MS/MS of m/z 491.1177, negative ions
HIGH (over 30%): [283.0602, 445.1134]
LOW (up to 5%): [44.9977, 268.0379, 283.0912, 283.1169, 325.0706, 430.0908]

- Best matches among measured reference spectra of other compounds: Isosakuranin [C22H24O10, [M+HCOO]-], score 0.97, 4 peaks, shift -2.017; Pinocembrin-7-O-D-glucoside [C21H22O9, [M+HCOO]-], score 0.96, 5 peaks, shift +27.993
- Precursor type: [M+HCOO]-
- Monoisotopic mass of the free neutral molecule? 446.1213
- Possible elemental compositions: C17H22F4O9 (-1.1 ppm), C14H25F2N4O6PS (-1.2 ppm), C12H16F6N10S (+2.4 ppm), C22H22O10 (-4.0 ppm); 158 CHNOPSFCl formulas within 5 ppm
- Neutral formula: C22H22O10
- Formula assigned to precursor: C23H23O12-
- Chemical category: Phenylpropanoids and polyketides > Flavonoids
- Elucidated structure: COc1c(OC2OC(CO)C(O)C(O)C2O)cc2oc(-c3ccccc3)cc(=O)c2c1O
- What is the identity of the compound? Oroxylin 7-O-glucoside
- Instrument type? Orbitrap ID-X
- Collision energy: NCE 20%
